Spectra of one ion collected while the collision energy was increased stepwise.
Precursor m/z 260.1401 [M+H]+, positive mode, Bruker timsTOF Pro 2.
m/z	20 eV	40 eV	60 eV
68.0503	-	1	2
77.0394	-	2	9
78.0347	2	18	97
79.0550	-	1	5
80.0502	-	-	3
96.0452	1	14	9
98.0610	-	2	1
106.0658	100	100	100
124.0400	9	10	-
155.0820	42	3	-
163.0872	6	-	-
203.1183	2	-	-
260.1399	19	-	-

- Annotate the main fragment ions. 155.0820 C7H11N2O2+; 124.0400 C6H6NO2+; 106.0658 C7H8N+; 96.0452 C5H6NO+; 78.0347 C5H4N+
- Identify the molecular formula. C14H17N3O2
- Structure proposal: Cc1nc(C)c(C(=O)N(C)C(C)c2ccccn2)o1
